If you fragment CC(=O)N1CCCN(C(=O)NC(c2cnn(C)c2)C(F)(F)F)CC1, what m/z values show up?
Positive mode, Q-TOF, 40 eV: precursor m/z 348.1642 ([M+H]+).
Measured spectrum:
```
169.0978/2 [C8H13N2O2+]
163.0482/100 [C6H6F3N2+]
127.0872/45 [C6H11N2O+]
113.0515/16
101.1081/4 [C5H13N2+]
100.0764/5 [C5H10NO+]
84.0819/5 [C5H10N+]
```
